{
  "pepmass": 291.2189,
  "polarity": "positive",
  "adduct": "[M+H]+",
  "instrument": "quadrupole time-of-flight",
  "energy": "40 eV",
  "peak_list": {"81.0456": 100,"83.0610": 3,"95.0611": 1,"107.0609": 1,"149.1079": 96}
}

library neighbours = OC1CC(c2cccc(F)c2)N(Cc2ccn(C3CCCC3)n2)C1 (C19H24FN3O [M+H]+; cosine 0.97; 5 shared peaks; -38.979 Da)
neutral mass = 290.2107
formula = C16H26N4O
precursor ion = C16H27N4O+
smiles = C=CCC(CC)NC(=O)NCc1ccn(C2CCCC2)n1
name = 1-[(1-cyclopentyl-1H-pyrazol-3-yl)methyl]-3-(hex-5-en-3-yl)urea
